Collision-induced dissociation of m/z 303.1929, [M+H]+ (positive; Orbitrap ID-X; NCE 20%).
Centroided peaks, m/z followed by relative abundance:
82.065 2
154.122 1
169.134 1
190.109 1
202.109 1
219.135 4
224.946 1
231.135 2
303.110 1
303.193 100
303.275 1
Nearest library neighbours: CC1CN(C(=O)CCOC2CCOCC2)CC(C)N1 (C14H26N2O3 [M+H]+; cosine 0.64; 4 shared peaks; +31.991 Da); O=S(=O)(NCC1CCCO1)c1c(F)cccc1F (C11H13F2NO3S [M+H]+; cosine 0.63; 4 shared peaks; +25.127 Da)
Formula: C15H22N6O
Which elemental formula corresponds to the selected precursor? C15H23N6O+
What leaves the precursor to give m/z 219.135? C5H8O
Ring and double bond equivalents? 8
Putative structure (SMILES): C1(N2CCC(Nc3nccn4c(C)nnc34)C2)CCOCC1
